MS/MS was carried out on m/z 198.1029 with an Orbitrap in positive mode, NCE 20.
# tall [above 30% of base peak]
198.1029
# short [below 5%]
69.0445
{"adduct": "[M+H]+", "neutral_mass": "197.0953", "candidate_formulas": "C12H11N3 (+1.7 ppm), C9H12FN3O (-4.1 ppm)", "formula": "C12H11N3", "smiles": "Nc1nccc(C=Cc2ccccc2)n1"}
